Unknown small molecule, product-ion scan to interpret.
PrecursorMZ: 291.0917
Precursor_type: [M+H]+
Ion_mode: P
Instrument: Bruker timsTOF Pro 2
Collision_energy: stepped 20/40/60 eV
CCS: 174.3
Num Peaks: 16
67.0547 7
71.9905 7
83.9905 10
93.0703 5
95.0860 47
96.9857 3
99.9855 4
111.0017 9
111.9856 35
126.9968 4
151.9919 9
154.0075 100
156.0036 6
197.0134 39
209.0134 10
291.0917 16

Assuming [M+H]+, what neutral mass results? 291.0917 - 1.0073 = 290.0844 Da.
My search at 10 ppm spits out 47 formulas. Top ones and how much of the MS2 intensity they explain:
C10H15FN4O3S -1.6 ppm, 97%
C7H13F3N4O5 +2.1 ppm, 74%
C13H14N4O2S +2.3 ppm, 100%
C12H16ClFN2O3 +3.7 ppm, 77%
C11H16FN2O4P +4.3 ppm, 74%
Of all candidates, C13H14N4O2S explains the product ions best (+2.3 ppm, RDBE 9).
Top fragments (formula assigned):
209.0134 C7H5N4O2S+, loss of C6H10
197.0134 C6H5N4O2S+, loss of C7H10
154.0075 C5H4N3OS+, loss of C8H11NO
151.9919 C5H2N3OS+, loss of C8H13NO
95.0860 C7H11+, loss of C6H4N4O2S
93.0703 C7H9+, loss of C6H6N4O2S
83.9905 C3H2NS+, loss of C10H13N3O2
67.0547 C5H7+, loss of C8H8N4O2S
Suggested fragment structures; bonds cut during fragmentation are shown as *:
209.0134 *CNC(=O)c1nnc(-c2cscn2)o1
197.0134 *NC(=O)c1nnc(-c2cscn2)o1
154.0075 *c1nnc(-c2cscn2)o1
151.9919 *c1nnc(-c2cscn2)o1
Assigned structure O=C(NCC12CCCC1C2)c1nnc(-c2cscn2)o1; molecular formula C13H14N4O2S.
